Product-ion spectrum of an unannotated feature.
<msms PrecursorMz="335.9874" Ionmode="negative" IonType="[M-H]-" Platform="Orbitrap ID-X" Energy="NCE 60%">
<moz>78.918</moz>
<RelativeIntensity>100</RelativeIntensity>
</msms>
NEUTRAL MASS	336.9950
DIAGNOSTIC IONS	78.918 = bromide
FORMULA	C14H12BrNO4
RDBE	9
SMILES	O=C(CCc1ccco1)Nc1cc(Br)cc(C(=O)O)c1
